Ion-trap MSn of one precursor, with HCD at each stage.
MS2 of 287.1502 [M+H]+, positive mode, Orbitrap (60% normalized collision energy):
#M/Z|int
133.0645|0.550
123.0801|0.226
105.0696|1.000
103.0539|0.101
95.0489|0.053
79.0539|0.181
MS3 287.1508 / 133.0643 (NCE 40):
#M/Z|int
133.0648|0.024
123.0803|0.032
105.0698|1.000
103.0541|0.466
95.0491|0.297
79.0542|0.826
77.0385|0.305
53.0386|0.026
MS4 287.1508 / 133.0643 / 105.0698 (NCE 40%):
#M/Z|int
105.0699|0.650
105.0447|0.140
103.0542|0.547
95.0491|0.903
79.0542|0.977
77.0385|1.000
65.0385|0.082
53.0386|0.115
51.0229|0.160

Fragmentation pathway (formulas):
C15H19N4O2+, minus C6H10N4O gives C9H9O+, minus CO gives C8H9+
{"formula": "C15H18N4O2", "smiles": "n1(C2CN(C(=O)c3cc(C)ccc3C)C2)cc(CO)nn1"}
